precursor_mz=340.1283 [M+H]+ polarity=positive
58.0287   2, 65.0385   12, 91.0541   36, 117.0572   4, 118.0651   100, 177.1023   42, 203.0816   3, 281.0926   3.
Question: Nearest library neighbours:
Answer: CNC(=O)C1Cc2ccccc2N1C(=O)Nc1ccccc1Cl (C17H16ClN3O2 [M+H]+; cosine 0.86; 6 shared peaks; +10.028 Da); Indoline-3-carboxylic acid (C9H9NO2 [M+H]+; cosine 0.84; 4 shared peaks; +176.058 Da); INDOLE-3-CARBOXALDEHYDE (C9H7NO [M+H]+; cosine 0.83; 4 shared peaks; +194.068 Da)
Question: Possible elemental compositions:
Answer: C13H17F4N3O3 (+1.2 ppm), C16H19F2N3OS (-2.0 ppm), C10H18F5N3O4 (-2.1 ppm), C18H20ClF2NO (+2.6 ppm), C18H17N3O4 (-2.6 ppm); 32 CHNOPSFCl formulas within 5 ppm
Question: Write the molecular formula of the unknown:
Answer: C18H17N3O4
Question: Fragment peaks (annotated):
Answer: 203.0816 C11H11N2O2+; 177.1023 C10H13N2O+; 118.0651 C8H8N+; 117.0572 C8H7N+; 91.0541 C7H7+; 65.0385 C5H5+
Question: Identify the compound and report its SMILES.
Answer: O1COc2ccc(NC(=O)N3c4ccccc4CC3C(=O)NC)cc21
Question: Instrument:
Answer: Orbitrap ID-X, MSn scans merged into one pseudo-MS2
Question: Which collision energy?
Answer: merged NCE 15/20/40/60
